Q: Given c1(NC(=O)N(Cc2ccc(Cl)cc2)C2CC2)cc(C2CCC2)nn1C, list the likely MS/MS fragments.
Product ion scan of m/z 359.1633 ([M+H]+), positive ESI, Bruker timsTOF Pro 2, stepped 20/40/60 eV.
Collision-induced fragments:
LARGE [> 30 %]: m/z 150.067 178.099
MEDIUM [5–30 %]: m/z 125.017 [C7H6Cl+] 182.074 [C10H13ClN+] 359.163 [C19H24ClN4O+]
